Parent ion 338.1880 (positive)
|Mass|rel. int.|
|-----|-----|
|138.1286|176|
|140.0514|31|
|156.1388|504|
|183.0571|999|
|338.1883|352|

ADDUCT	[M+H]+
FORMULA	C17H24FN3O3
RDBE	7
SMILES	COc1ccnc(CNC(=O)N2CCC3(O)CCCCC3C2)c1F
INSTRUMENT	Bruker timsTOF Pro 2
COLLISION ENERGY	20 eV
CCS	180.2
